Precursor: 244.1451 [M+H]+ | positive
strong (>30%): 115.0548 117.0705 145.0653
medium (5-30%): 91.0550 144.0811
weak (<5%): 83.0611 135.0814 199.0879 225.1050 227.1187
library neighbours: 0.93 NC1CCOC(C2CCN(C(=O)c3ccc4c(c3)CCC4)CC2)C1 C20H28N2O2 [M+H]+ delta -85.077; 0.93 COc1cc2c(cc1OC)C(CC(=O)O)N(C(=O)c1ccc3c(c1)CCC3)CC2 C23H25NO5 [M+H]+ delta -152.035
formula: C14H17N3O
fragments: 117.0705 C9H9+, 115.0548 C9H7+, 91.0550 C7H7+
diagnostic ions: 91.0550 = benzyl/tropylium
smiles: NCCCc1noc(-c2ccc3c(c2)CCC3)n1
name: 3-[5-(2,3-dihydro-1H-inden-5-yl)-1,2,4-oxadiazol-3-yl]propan-1-amine
instrument: Bruker timsTOF Pro 2
collision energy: 40 eV
